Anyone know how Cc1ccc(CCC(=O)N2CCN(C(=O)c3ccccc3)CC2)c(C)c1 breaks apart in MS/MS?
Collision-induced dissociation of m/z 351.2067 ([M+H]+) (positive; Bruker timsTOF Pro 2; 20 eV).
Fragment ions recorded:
105.0340;0.29 [C7H5O+]
119.0862;0.07 [C9H11+]
191.1189;1.00 [C11H15N2O+]
351.2074;0.24 [C22H27N2O2+]
